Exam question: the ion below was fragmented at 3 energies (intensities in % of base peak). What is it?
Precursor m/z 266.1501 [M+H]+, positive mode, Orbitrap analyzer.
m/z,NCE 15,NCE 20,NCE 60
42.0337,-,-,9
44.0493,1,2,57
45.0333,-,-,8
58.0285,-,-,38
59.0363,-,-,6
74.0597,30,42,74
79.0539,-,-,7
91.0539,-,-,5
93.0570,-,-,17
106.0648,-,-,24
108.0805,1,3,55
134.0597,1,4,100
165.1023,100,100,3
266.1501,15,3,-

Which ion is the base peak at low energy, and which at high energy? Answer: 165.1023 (C9H13N2O+) and 134.0597 (C8H8NO+), respectively.
{"fragments": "165.1023 C9H13N2O+, 134.0597 C8H8NO+, 108.0805 C7H10N+, 106.0648 C7H8N+, 74.0597 C3H8NO+, 58.0285 C2H4NO+, 44.0493 C2H6N+", "formula": "C13H19N3O3", "smiles": "O=C(Nc1ccc(C(=O)NC)cc1C)C(N)COC"}
